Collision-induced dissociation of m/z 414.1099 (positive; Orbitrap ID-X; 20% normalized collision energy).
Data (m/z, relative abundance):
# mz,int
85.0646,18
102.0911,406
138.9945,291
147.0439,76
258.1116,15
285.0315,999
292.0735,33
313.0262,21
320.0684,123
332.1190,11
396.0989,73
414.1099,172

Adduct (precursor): [M+H]+. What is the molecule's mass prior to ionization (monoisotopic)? 413.1030. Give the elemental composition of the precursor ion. C22H21ClNO5+. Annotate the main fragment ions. 320.0684 C16H15ClNO4+; 285.0315 C16H10ClO3+; 102.0911 C5H12NO+. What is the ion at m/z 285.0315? C16H10ClO3+. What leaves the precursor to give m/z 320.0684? C6H6O. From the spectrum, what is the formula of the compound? C22H20ClNO5. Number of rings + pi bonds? 13. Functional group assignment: lactam, ketone, phenol, benzene ring, aryl chloride. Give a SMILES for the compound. O=C1C(=O)N(CC2CCCO2)C(c2ccc(O)cc2)C1=C(O)c1ccc(Cl)cc1.
